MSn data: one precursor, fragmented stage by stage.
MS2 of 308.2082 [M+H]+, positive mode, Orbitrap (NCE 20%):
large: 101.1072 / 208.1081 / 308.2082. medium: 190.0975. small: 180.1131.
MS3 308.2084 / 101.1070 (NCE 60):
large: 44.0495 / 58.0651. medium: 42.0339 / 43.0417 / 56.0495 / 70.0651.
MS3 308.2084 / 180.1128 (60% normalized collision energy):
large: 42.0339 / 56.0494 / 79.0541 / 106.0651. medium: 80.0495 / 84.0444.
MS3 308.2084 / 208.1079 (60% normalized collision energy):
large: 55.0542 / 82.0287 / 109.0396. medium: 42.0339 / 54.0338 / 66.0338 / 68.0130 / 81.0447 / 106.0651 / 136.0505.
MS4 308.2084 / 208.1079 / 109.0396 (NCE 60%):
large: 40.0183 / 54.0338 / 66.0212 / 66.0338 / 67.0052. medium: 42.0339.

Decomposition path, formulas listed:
C15H26N5O2+, minus C10H13N3O2 gives C5H13N2+
C15H26N5O2+, minus C6H12N2O gives C9H14N3O+
C15H26N5O2+, minus C5H12N2 gives C10H14N3O2+, minus C5H9NO gives C5H5N2O+
From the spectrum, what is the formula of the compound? C15H25N5O2. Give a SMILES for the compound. COc1nccc(C(=O)NCC(C)(C)N2CCN(C)CC2)n1.
